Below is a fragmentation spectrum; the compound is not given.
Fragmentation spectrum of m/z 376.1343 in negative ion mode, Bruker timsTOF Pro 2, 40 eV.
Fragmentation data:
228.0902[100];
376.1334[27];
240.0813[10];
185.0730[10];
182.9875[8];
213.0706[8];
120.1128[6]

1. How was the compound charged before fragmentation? [M-H]-
2. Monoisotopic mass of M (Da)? 377.1409
3. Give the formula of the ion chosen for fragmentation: C18H22N3O4S-
4. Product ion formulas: 240.0813 C10H14N3O2S-, 228.0902 C13H12N2O2-, 185.0730 C11H9N2O-
5. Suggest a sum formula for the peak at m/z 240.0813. C10H14N3O2S-
6. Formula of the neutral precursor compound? C18H23N3O4S
7. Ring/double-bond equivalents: 9
8. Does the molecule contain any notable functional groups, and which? amide; sulfonamide; pyridine; piperidine; furan
9. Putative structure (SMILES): CCc1cc(C)c(C(=O)Nc2ccc(S(=O)(=O)N3CCCCC3)cn2)o1
10. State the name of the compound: 5-ethyl-3-methyl-N-[5-(piperidine-1-sulfonyl)pyridin-2-yl]furan-2-carboxamide
